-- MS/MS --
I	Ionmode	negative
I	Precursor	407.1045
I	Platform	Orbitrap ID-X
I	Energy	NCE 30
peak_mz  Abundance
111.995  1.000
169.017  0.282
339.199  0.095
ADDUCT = [M-H]-
FORMULA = C19H22Cl2N4O2
PRECURSOR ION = C19H21Cl2N4O2-
SMILES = CC(C)CC(CN(C)C(=O)c1ccncc1Cl)NC(=O)c1ccncc1Cl
